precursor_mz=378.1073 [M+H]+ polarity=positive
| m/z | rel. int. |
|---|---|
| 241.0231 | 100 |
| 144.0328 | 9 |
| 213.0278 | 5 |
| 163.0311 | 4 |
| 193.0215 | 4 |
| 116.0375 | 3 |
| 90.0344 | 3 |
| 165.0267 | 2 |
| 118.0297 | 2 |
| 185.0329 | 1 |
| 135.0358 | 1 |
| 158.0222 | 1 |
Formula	C18H14F3N3O3
Precursor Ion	C18H15F3N3O3+
Smiles	COc1ccc(C)cc1NC(=O)c1ccc(-c2noc(C(F)(F)F)n2)cc1
Name	N-(2-methoxy-5-methylphenyl)-4-[5-(trifluoromethyl)-1,2,4-oxadiazol-3-yl]benzamide
Instrument	Bruker timsTOF Pro 2
Collision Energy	40 eV
Ccs	187.9
